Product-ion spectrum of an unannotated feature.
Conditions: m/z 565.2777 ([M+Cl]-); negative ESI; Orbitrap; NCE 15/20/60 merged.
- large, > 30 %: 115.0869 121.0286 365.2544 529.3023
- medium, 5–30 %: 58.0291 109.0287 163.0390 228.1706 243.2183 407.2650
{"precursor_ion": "C28H42ClN4O6-", "formula": "C28H42N4O6", "class": "Benzenoids > Phenols", "np_class": "Alkaloids / Ornithine alkaloids / Polyamines", "smiles": "NCCCN(CCCCNCCCNC(=O)CCc1ccc(O)c(O)c1)C(=O)CCc1ccc(O)c(O)c1", "name": "Kukoamine B", "main_family": "Solanaceae"}
